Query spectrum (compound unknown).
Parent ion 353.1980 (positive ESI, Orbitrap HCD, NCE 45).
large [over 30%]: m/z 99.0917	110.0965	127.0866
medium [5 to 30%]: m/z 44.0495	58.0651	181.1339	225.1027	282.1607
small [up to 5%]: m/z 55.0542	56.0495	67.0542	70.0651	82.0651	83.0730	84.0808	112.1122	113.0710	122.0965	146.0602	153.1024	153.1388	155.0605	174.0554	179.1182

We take [M+H]+, so the intact neutral weighs 353.1980 - 1.0073 = 352.1907 Da.
Candidates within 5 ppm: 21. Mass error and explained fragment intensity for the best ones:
C11H26FN8O2P +1.9 ppm, 97%
C20H24N4O2 +2.3 ppm, 100%
C10H22F2N10O2 +3.4 ppm, 97%
Rather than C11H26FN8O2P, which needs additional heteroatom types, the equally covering C20H24N4O2 is selected (+2.3 ppm, RDBE 11).
So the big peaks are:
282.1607 C17H20N3O+, loss of C3H5NO
225.1027 C14H13N2O+, loss of C6H12N2O
181.1339 C10H17N2O+, loss of C10H8N2O
127.0866 C6H11N2O+, loss of C14H14N2O
110.0965 C7H12N+, loss of C13H13N3O2
99.0917 C5H11N2+, loss of C15H14N2O2
83.0730 C5H9N+, loss of C15H16N3O2
58.0651 C3H8N+, loss of C17H17N3O2
44.0495 C2H6N+, loss of C18H19N3O2
Answer: C20H24N4O2, CN1CCC(N2CCC(NC(=O)c3nccc4ccccc34)CC2)C1=O
